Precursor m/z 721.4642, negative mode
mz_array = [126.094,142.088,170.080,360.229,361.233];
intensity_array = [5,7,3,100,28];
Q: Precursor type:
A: [2M-H]-
Q: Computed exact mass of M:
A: 361.2365
Q: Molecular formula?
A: C20H31N3O3
Q: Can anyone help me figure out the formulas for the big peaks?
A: 360.229 C20H30N3O3-, 142.088 C7H12NO2-, 126.094 C7H12NO-
Q: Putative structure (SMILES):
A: CCC(C)N(CC(=O)O)CC(=O)N1CCN(Cc2ccccc2C)CC1
Q: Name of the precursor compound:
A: 2-[(butan-2-yl)(2-{4-[(2-methylphenyl)methyl]piperazin-1-yl}-2-oxoethyl)amino]acetic acid
Q: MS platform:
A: Bruker timsTOF Pro 2
Q: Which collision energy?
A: stepped 20/40/60 eV
Q: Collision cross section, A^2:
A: 272.9
